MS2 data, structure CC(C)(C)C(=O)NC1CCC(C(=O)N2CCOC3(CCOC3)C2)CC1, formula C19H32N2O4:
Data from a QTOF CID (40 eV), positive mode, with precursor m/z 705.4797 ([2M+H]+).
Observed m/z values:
mz,intensity,formula
353.244,999,C19H33N2O4+
252.160,341,C14H22NO3+
144.102,69,C7H14NO2+
182.155,56,C11H20NO+
210.149,54,C12H20NO2+
CCS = 277.9
